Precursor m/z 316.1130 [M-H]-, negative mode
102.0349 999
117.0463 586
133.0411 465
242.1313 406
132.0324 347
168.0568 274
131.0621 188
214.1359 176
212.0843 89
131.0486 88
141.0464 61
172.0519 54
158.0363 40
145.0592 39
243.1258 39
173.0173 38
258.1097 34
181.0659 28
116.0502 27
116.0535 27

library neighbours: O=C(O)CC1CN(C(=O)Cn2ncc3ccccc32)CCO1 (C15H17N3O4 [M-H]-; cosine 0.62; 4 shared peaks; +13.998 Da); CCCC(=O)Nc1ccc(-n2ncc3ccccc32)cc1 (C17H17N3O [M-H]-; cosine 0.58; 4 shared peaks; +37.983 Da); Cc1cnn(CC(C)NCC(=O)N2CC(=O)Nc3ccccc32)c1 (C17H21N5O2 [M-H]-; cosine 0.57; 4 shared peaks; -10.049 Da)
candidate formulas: C16H19N3O2S (+1.5 ppm), C13H23ClF3NS (+3.4 ppm), C12H25ClFNO3S (-7.9 ppm), C10H19ClF3N5O (-8.7 ppm), C13H23N3O2S2 (-9.1 ppm); 49 CHNOPSFCl formulas within 10 ppm
formula: C16H19N3O2S
fragments: 214.1359 C13H16N3-; 173.0173 C9H5N2S-; 168.0568 C10H6N3-; 141.0464 C9H5N2-; 131.0621 C8H7N2-
smiles: CC1CCN(c2nc3ccccc3nc2SCC(=O)O)CC1
instrument: Bruker timsTOF Pro 2
collision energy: 60 eV
ccs: 195.9
